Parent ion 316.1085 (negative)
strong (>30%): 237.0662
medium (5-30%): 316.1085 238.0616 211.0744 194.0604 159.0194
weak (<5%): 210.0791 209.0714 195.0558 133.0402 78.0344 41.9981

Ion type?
[M-H]-
Determine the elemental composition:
C19H15N3O2
Any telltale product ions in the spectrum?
41.9981 = cyanate
Can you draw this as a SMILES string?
O=C(Nc1ccc(NC(=O)c2cccnc2)cc1)c1ccccc1
Which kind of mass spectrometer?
Orbitrap ID-X
Energy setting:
NCE 45
